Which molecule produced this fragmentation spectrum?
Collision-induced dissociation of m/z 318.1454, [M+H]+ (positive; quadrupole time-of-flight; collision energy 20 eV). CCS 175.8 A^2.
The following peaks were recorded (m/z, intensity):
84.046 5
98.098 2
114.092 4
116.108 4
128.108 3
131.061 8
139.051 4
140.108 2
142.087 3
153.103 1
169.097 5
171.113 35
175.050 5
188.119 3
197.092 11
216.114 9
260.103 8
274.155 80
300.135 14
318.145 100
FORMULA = C16H19N3O4
SMILES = o1c(-c2ccccc2)nn(CC(=O)N2CC(C)OCC2C)c1=O
NAME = 3-[2-(2,5-dimethylmorpholin-4-yl)-2-oxoethyl]-5-phenyl-2,3-dihydro-1,3,4-oxadiazol-2-one
